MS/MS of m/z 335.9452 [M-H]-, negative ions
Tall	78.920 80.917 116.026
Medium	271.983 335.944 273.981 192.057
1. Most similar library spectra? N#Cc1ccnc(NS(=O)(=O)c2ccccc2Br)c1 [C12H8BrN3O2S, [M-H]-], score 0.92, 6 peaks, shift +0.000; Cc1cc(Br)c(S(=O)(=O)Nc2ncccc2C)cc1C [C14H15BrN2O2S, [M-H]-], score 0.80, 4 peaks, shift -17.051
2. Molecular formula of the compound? C12H8BrN3O2S
3. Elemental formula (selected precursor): C12H7BrN3O2S-
4. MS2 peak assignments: 116.026 C6H2N3-, 78.920 Br-
5. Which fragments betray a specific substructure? 78.920 = bromide
6. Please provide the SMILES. c1ccc(C#N)c(NS(=O)(=O)c2ccccc2Br)n1
7. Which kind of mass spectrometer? Bruker timsTOF Pro 2
8. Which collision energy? 20/40/60 eV combined
9. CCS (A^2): 159.6
